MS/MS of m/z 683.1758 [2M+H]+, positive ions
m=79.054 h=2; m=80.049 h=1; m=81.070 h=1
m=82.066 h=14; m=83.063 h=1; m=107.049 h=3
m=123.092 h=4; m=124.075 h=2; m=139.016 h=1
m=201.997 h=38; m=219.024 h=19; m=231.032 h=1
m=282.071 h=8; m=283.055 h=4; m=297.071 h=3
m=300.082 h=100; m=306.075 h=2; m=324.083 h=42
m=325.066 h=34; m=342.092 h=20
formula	C14H16FN3O4S
fragments	219.024 C7H8FN2O3S+; 201.997 C7H5FNO3S+; 82.066 C5H8N+
smiles	NS(=O)(=O)c1ccc(C(=O)N2C3CCC2CC(=O)NC3)c(F)c1
instrument	Bruker timsTOF Pro 2
collision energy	60 eV
ccs	240.8
